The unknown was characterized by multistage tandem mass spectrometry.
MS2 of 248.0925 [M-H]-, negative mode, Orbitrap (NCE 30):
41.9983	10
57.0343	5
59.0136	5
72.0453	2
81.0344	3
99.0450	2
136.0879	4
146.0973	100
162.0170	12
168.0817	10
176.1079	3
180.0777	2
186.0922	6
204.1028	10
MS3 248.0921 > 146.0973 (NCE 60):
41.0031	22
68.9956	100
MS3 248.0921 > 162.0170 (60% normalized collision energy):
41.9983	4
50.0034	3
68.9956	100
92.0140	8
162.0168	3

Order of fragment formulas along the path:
C13H14NO4- -(C3H2O4)-> C10H12N-
FORMULA: C13H15NO4
SMILES: CC1OCC(=O)N(Cc2ccccc2)C1C(=O)O
